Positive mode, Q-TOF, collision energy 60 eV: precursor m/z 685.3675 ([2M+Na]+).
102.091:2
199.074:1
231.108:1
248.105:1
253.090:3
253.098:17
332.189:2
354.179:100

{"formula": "C18H25N3O3", "precursor_ion": "C36H50N6NaO6+", "groups": "amide, alcohol, urea, benzene ring, piperidine", "smiles": "O=C(Nc1cccc(C(=O)N2CCCCC2)c1)N1CCCC(O)C1", "name": "3-hydroxy-N-[3-(piperidine-1-carbonyl)phenyl]piperidine-1-carboxamide"}
